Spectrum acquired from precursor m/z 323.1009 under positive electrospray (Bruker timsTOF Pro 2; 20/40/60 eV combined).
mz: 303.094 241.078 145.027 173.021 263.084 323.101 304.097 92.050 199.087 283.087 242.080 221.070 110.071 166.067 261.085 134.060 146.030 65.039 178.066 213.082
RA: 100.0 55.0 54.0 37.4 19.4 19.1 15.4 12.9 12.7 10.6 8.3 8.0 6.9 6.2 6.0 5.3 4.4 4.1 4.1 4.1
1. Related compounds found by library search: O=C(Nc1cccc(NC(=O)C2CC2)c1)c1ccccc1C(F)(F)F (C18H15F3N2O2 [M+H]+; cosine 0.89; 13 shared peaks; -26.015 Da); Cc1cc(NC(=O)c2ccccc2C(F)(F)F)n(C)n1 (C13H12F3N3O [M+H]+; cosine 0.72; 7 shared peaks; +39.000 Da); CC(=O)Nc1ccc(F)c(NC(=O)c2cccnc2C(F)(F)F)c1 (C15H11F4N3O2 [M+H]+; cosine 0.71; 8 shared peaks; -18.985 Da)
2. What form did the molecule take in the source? [M+H]+
3. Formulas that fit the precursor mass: C11H19FN4O2S2 (+0.9 ppm), C12H19ClN2O6 (+1.4 ppm), C16H13F3N2O2 (+2.2 ppm), C11H19F4O4P (-6.5 ppm); 73 CHNOPSFCl formulas within 10 ppm
4. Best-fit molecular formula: C16H13F3N2O2
5. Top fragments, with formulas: 303.094 C16H13F2N2O2+, 241.078 C14H10FN2O+, 145.027 C7H4F3+
6. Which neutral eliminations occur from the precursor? FH (hydrogen fluoride) to 303.094
7. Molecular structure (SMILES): CC(=O)Nc1cccc(NC(=O)c2ccccc2C(F)(F)F)c1
8. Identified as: N-(3-acetamidophenyl)-2-(trifluoromethyl)benzamide
